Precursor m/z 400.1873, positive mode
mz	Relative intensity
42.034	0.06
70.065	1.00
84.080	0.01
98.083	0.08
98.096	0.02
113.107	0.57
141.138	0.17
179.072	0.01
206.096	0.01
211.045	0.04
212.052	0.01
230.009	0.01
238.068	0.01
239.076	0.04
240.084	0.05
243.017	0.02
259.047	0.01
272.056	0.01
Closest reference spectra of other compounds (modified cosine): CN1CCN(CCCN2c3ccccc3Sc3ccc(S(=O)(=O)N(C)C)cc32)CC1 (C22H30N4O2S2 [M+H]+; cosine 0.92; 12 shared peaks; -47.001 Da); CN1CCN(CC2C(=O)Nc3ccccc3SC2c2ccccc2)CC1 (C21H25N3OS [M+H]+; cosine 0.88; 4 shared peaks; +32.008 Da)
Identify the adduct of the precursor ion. [M+H]+
Monoisotopic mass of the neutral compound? 399.1803
Formula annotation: C22H29N3S2
Main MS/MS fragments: 240.084 C15H14NS+, 239.076 C15H13NS+, 211.045 C13H9NS+, 141.138 C8H17N2+, 113.107 C6H13N2+, 98.083 C5H10N2+, 70.065 C4H8N+, 42.034 C2H4N+
Name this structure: thiethylperazine
Suggested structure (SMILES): CCSc1ccc2c(c1)N(CCCN1CCN(C)CC1)c1ccccc1S2
Instrument: Orbitrap ID-X
Which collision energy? NCE 60
